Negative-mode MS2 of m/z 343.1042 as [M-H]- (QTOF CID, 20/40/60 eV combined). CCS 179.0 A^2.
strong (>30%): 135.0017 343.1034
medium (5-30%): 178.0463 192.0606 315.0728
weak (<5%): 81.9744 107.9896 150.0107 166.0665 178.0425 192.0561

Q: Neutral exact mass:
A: 344.1107
Q: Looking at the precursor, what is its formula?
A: C17H16FN4OS-
Q: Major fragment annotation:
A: 315.0728 C15H12FN4OS-, 192.0606 C9H10N3S-, 135.0017 C6H3N2S-
Q: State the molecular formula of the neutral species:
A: C17H17FN4OS
Q: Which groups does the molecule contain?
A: amide; aniline nitrogen; benzene ring; thiophene; pyrimidine; aryl fluoride
Q: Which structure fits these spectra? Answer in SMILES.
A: CCN(CC(=O)NCc1ccc(F)cc1)c1ncnc2ccsc12
